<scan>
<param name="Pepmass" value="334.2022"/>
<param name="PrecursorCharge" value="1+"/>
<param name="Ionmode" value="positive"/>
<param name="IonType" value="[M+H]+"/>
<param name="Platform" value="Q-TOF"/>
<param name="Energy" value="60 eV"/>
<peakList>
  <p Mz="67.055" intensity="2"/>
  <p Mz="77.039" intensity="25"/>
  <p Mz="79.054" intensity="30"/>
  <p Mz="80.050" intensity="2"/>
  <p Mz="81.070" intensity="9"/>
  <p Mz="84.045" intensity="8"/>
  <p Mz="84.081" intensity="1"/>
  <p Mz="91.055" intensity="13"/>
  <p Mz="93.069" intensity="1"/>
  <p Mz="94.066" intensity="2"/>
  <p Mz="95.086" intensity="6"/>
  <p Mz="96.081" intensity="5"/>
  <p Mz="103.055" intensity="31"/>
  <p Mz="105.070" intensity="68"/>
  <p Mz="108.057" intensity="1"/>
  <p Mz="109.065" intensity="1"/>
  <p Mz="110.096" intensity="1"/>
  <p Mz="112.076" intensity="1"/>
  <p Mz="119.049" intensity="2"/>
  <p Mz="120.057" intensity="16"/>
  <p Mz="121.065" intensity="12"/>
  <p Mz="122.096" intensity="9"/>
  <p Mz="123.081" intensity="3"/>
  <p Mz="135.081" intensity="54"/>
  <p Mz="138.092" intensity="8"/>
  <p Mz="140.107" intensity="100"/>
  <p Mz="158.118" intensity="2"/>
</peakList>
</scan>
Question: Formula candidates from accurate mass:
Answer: C19H27NO4 (+2.7 ppm), C9H25F2N7O4 (+3.9 ppm), C14H28ClN5O2 (+5.3 ppm), C12H24FN7O3 (+7.4 ppm), C15H29FN3O2P (-9.7 ppm); 20 CHNOPSFCl formulas within 10 ppm
Question: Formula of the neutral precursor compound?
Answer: C19H27NO4
Question: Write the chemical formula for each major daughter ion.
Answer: 140.107 C8H14NO+; 135.081 C9H11O+; 105.070 C8H9+
Question: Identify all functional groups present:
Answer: carboxylic acid; amide; methoxy; benzene ring; piperidine
Question: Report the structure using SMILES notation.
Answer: C1CCCN(C(=O)CC(C)c2cccc(OC)c2)C1CCC(=O)O
